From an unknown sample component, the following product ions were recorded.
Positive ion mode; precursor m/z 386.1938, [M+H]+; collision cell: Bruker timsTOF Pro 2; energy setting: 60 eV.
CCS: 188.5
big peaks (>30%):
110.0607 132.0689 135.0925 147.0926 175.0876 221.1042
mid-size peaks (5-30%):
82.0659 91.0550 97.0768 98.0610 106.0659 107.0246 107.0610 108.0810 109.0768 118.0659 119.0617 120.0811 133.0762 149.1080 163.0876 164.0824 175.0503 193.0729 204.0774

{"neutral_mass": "385.1862", "precursor_ion": "C18H24N7O3+", "fragments": "221.1042 C10H13N4O2+; 175.0876 C10H11N2O+; 147.0926 C9H11N2+; 135.0925 C8H11N2+; 110.0607 C6H8NO+", "formula": "C18H23N7O3", "rdbe": "11", "groups": "lactam; aniline nitrogen; nitrile; pyrazole; pyrimidine", "smiles": "Cc1c(C2C(CNc3c(C#N)c(=O)n(C)c(=O)n3C)CC(=O)N2C)cnn1C"}
